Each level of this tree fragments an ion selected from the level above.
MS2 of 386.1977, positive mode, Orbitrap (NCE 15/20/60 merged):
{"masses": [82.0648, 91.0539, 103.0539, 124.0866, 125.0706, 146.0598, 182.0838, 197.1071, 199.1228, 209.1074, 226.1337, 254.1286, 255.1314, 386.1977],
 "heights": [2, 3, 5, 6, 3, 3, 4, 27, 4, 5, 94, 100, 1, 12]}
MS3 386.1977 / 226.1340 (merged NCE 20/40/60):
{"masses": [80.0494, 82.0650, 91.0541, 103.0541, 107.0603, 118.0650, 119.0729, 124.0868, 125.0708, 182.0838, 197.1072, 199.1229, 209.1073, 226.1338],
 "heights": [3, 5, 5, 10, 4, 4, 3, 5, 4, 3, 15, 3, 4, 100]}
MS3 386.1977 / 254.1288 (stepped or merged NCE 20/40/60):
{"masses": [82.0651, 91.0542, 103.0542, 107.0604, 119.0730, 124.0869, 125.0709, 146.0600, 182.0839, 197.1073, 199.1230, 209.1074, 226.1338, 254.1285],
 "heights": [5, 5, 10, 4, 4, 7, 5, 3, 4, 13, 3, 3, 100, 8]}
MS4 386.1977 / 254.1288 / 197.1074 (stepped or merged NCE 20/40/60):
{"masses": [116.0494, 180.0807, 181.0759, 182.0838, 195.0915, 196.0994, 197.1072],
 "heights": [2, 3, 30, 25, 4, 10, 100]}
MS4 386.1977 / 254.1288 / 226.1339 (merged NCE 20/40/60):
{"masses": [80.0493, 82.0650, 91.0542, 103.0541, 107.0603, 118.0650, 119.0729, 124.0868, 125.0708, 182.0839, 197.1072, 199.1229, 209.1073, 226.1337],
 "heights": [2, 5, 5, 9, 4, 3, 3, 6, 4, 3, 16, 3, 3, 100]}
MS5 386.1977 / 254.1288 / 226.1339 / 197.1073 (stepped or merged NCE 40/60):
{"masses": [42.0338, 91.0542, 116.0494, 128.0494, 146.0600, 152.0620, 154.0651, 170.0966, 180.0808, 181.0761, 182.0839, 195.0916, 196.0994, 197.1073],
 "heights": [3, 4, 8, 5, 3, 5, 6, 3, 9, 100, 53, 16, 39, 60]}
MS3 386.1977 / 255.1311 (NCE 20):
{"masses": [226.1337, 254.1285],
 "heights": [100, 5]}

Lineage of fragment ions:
C23H24N5O+, minus C9H8N2O gives C14H16N3+
C23H24N5O+, minus C8H8N2 gives C15H16N3O+, minus C2H3NO gives C13H13N2+
C23H24N5O+, minus C8H8N2 gives C15H16N3O+, minus CO gives C14H16N3+, minus CH3N gives C13H13N2+
Question: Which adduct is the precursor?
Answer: [M+H]+
Question: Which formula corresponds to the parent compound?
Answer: C23H23N5O
Question: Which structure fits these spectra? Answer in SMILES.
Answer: Cc1cc(C)nc(NC(Cc2ccccc2)C(=O)Nc2cccc3[nH]ccc23)n1
